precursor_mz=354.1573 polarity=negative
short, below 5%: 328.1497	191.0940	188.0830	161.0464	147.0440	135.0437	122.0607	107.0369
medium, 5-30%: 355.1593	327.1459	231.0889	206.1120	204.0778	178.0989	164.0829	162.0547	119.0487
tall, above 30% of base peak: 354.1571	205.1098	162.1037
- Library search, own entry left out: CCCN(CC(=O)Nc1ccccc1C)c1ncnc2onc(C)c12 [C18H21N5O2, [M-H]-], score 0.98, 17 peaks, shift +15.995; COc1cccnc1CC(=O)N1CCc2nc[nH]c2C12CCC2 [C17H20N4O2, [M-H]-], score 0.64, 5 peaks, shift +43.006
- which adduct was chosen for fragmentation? [M-H]-
- Candidate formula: C18H21N5O3
- What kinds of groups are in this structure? amide, methoxy, benzene ring, pyrimidine
- SMILES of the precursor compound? CCCN(CC(=O)Nc1ccccc1OC)c1ncnc2onc(C)c12
- MS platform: Bruker timsTOF Pro 2
- Collision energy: 20 eV
- Collision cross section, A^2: 195.4
